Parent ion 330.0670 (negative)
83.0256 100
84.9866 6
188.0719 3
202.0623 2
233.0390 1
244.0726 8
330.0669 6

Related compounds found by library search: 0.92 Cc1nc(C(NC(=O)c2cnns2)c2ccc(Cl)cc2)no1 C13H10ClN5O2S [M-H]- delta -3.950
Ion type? [M-H]-
Monoisotopic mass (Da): 331.0739
Empirical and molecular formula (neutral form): C14H13N5O3S
Annotate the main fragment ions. 244.0726 C12H10N3O3-; 84.9866 C2HN2S-; 83.0256 C3H3N2O-
Assigned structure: COc1ccccc1C(NC(=O)c1cnns1)c1noc(C)n1
MS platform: Bruker timsTOF Pro 2
Collision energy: 20 eV
Collision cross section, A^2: 179.4
